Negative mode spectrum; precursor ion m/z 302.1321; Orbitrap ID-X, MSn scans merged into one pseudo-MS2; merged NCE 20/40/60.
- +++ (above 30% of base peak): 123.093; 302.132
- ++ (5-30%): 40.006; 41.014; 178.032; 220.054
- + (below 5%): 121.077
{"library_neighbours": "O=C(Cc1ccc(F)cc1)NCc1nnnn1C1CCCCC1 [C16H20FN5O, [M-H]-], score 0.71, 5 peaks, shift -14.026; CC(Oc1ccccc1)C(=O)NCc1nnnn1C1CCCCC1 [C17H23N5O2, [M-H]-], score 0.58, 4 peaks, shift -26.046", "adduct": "[M-H]-", "neutral_mass": "303.1405", "formula": "C16H21N3OS", "precursor_ion": "C16H20N3OS-", "rdbe": "8", "groups": "thiophene, pyrimidine", "name": "2-(cyclohexylamino)-5,6,7,8-tetrahydro[1]benzothieno[2,3-d]pyrimidin-4(3H)-one", "smiles": "O=c1[nH]c(NC2CCCCC2)nc2sc3c(c12)CCCC3"}
